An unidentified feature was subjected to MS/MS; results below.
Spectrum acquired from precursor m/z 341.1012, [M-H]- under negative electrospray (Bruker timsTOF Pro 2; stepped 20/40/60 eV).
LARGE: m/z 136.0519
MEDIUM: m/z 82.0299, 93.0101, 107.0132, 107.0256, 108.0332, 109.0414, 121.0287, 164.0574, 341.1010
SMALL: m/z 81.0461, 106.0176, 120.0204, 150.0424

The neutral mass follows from [M-H]- as 341.1012 + 1.0073 = 342.1085 Da.
Entry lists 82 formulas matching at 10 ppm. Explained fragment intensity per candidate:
C12H15FN6O5 -0.9 ppm, 100%
C15H14N6O4 +2.4 ppm, 100%
C13H19N4O5P -2.4 ppm, 100%
C14H19ClN4O4 -2.9 ppm, 100%
Fragment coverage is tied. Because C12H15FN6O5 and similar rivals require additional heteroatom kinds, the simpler C15H14N6O4 is chosen (+2.4 ppm; RDBE 12).
My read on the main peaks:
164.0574 C6H6N5O-, loss of C9H7NO3
150.0424 C5H4N5O-, loss of C10H9NO3
121.0287 C7H5O2-, loss of C8H8N6O2
108.0332 C3H2N5-, loss of C12H11NO4
Fragment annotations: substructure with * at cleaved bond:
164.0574 *Cn1nnc2c(cnn2C)c1=O
150.0424 *n1nnc2c(cnn2C)c1=O
121.0287 *OC(=O)c1ccc(*)cc1
So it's COC(=O)c1ccc(NC(=O)Cn2nnc3c(cnn3C)c2=O)cc1, which fits C15H14N6O4.
